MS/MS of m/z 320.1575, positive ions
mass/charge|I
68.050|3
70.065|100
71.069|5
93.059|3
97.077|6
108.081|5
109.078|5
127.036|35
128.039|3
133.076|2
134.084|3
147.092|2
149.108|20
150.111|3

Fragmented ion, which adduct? [M+H]+. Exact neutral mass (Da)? 319.1496. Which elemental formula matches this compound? C17H19F2N3O. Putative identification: 2-(3,4-difluorophenyl)-1-[2-(3,5-dimethyl-1H-pyrazol-4-yl)pyrrolidin-1-yl]ethan-1-one. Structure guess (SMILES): Cc1n[nH]c(C)c1C1CCCN1C(=O)Cc1ccc(F)c(F)c1. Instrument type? Bruker timsTOF Pro 2. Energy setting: 40 eV. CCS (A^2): 171.4.
